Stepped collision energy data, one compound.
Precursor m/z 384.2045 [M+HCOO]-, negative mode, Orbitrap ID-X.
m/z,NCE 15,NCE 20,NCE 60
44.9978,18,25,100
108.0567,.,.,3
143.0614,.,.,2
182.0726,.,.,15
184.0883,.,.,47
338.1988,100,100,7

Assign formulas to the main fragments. 338.1988 C19H24N5O-, 184.0883 C11H10N3-, 182.0726 C11H8N3-
Which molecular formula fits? C19H25N5O
SMILES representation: Cc1ccc(Nc2cccc(C(=O)NCC3(C)CCNCC3)c2)nn1
